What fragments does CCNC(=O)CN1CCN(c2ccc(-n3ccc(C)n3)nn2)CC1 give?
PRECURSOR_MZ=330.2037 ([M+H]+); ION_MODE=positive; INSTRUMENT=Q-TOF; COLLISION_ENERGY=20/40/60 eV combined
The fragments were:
82.065|26 C5H8N+ / 107.061|43 C6H7N2+ / 120.057|45 C6H6N3+ / 146.073|29 C8H8N3+ / 161.083|35 C8H9N4+ / 176.094|63 C8H10N5+ / 200.094|37 C10H10N5+ / 202.110|976 C10H12N5+ / 228.126|271 C12H14N5+ / 257.152|208 C13H17N6+ / 330.205|999 C16H24N7O+
Collision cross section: 184.1
